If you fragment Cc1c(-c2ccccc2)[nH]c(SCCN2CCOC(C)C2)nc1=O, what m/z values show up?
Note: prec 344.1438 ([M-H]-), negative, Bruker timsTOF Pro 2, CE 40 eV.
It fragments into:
  peak_mz=183.056 rel=6 label=C11H7N2O-
  peak_mz=185.072 rel=14 label=C11H9N2O-
  peak_mz=215.028 rel=14 label=C11H7N2OS-
  peak_mz=217.044 rel=100 label=C11H9N2OS-
  peak_mz=230.052 rel=13 label=C12H10N2OS-
  peak_mz=243.060 rel=42 label=C13H11N2OS-
  peak_mz=344.144 rel=8 label=C18H22N3O2S-
Ion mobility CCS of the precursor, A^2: 189.8
